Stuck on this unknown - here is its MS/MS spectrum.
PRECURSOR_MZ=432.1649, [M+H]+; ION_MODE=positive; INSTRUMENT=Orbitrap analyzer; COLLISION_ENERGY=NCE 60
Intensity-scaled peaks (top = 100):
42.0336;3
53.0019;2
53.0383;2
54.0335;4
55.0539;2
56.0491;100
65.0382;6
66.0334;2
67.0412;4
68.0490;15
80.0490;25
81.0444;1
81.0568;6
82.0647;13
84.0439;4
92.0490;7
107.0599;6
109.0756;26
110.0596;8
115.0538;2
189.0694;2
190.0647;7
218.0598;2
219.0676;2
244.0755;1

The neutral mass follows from [M+H]+ as 432.1649 - 1.0073 = 431.1576 Da.
Neutral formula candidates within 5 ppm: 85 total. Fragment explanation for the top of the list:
C23H24ClF2N3O +0.1 ppm, 100%
C17H22N9O3P -1.6 ppm, 100%
C21H20F3N5O2 +1.7 ppm, 100%
C18H22ClN9O2 -2.0 ppm, 100%
C23H21N5O4 -4.0 ppm, 100%
Fragment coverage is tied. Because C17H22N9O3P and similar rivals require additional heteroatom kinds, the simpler C23H21N5O4 is chosen (-4.0 ppm; RDBE 16).
Here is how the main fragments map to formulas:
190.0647 C14H8N+, loss of C9H14N4O4
107.0599 C6H7N2+, loss of C17H15N3O4
92.0490 C6H6N+, loss of C17H16N4O4
68.0490 C4H6N+, loss of C19H16N4O4
56.0491 C3H6N+, loss of C20H16N4O4
Here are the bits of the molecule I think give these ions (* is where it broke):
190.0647 *Nc1cccc(C#Cc2cccc(*)c2)c1
92.0490 *Nc1cccc(*)c1
Record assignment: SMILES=COC(=O)c1cccc(C#Cc2cccc(NC(=O)N3CCn4nnc(CO)c4C3)c2)c1; formula=C23H21N5O4
